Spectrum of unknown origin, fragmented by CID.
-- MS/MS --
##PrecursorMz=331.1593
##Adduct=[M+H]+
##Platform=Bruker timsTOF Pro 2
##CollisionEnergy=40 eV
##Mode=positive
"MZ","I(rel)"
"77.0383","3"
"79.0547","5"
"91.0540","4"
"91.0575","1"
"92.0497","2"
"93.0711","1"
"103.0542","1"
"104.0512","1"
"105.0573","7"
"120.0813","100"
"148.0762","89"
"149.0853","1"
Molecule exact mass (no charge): 330.1514. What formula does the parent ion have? C17H23N4OS+. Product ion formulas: 148.0762 C9H10NO+; 120.0813 C8H10N+; 105.0573 C7H7N+; 91.0540 C7H7+; 79.0547 C6H7+; 77.0383 C6H5+. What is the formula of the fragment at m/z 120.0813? C8H10N+. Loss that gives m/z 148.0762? C8H13N3S. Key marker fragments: 77.0383 = phenyl. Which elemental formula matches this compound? C17H22N4OS. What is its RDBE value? 9. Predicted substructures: amide; secondary amine; aniline nitrogen; benzene ring; piperidine; thiazole. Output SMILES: N1CCC(c2cnc(NC(=O)c3cccc(N(C)C)c3)s2)CC1.
